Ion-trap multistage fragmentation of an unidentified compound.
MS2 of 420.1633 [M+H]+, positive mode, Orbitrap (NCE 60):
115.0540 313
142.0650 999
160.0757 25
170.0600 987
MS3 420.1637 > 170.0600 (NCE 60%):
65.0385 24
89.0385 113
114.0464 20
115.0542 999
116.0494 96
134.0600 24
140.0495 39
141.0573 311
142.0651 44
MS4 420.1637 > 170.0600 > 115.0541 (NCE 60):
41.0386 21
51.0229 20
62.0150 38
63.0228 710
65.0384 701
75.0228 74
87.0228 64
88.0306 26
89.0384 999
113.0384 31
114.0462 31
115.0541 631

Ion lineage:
C20H21F3N5O2+ -(C9H13F3N4O)-> C11H8NO+ -(C2HNO)-> C9H7+
formula: C20H20F3N5O2
smiles: Cn1c(C(F)(F)F)nn(C2CCN(C(=O)c3ccc(-n4cccc4)cc3)CC2)c1=O
